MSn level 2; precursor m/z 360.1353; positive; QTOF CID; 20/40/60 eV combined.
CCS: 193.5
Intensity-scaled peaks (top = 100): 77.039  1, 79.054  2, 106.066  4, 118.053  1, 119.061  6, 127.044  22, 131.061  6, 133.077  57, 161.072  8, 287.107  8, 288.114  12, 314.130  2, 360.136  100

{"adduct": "[M+H]+", "formula": "C18H18FN3O4", "smiles": "CC(Oc1ccc(NC(=O)C2CCc3ncncc3C2)cc1F)C(=O)O"}
